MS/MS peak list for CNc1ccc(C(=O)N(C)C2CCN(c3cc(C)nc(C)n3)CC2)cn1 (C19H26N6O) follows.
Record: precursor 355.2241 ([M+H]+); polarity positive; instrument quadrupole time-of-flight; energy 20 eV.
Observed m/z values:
135.0561 866 C7H7N2O+
190.1342 62 C11H16N3+
221.1767 235 C12H21N4+
355.2256 999 C19H27N6O+
CCS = 196.7
